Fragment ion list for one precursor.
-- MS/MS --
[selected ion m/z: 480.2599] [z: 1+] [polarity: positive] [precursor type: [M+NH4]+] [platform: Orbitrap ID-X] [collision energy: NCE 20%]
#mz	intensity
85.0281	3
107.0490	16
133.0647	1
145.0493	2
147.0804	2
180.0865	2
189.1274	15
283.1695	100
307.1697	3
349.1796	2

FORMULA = C25H34O8
CLASS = Linear diarylheptanoids
SMILES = OCC1OC(OC(CCCCc2ccc(O)cc2)CCc2ccc(O)cc2)C(O)C(O)C1O
NAME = (2r,3r,4s,5s,6r)-2-[1,7-bis(4-hydroxyphenyl)heptan-3-yloxy]-6-(hydroxymethyl)oxane-3,4,5-triol
